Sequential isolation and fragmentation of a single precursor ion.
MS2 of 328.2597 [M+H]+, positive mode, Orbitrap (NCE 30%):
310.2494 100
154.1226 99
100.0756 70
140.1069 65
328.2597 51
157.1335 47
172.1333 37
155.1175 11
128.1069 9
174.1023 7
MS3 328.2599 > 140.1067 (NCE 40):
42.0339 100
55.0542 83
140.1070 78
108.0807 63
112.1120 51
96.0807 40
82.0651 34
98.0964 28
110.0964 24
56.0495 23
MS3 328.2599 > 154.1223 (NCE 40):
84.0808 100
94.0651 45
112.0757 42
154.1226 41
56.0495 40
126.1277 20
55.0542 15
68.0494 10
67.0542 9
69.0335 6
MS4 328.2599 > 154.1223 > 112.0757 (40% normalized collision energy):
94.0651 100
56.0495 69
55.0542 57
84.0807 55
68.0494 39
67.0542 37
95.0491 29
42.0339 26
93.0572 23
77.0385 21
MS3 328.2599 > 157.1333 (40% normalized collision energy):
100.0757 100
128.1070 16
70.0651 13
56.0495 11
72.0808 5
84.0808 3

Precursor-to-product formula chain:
C17H34N3O3+ -(C9H20N2O2)-> C8H14NO+
C17H34N3O3+ -(C8H18N2O2)-> C9H16NO+ -(C3H6)-> C6H10NO+
C17H34N3O3+ -(C9H17NO2)-> C8H17N2O+
{"formula": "C17H33N3O3", "smiles": "CC(C)N1CCC(C(=O)NCC(C)(O)CN2CCOCC2)CC1"}
